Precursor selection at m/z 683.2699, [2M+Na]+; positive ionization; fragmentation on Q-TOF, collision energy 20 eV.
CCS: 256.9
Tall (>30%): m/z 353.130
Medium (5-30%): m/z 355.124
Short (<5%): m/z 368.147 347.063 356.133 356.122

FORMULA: C18H22N2O2S
